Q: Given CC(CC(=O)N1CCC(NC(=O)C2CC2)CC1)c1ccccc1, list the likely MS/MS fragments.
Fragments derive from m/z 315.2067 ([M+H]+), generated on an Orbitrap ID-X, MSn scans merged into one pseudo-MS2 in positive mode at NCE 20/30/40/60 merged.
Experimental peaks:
55.0541 / 19.0 C4H7+
56.0494 / 12.8 C3H6N+
69.0333 / 24.3 C4H5O+
84.0806 / 48.4 C5H10N+
95.0490 / 8.8 C6H7O+
105.0697 / 32.7 C8H9+
169.1335 / 100.0 C9H17N2O+
315.2067 / 13.8 C19H27N2O2+
